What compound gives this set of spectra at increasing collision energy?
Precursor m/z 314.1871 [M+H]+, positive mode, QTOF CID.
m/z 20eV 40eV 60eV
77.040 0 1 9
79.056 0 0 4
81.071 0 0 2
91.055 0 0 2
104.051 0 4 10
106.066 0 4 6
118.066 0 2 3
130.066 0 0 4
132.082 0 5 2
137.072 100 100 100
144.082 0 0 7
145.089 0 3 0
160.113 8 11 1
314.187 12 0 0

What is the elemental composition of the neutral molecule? C18H23N3O2
Name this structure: (1-phenylpyrrolidin-3-yl)methyl 1,3,5-trimethyl-1H-pyrazole-4-carboxylate
What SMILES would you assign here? Cc1nn(C)c(C)c1C(=O)OCC1CCN(c2ccccc2)C1
